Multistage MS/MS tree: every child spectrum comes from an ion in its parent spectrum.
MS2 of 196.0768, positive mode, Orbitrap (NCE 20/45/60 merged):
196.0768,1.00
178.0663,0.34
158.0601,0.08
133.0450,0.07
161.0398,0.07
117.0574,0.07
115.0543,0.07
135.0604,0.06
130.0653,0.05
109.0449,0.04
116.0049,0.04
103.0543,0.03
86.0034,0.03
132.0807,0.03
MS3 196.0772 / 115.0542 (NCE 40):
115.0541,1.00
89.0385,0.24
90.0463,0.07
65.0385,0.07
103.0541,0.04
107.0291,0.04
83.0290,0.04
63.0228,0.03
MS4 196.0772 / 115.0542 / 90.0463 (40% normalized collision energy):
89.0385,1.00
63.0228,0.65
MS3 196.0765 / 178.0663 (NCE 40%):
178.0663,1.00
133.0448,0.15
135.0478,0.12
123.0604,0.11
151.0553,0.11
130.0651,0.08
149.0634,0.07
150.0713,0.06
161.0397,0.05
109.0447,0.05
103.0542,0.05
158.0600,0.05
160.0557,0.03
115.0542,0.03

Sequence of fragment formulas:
C10H11FNO2+, minus CH4FNO2 gives C9H7+, minus C2H gives C7H6+
C10H11FNO2+, minus H2O gives C10H9FNO+
What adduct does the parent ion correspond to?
[M+H]+
Suggest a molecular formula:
C10H10FNO2
Translate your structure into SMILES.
O=C(O)c1ccc(F)c2c1CNCC2
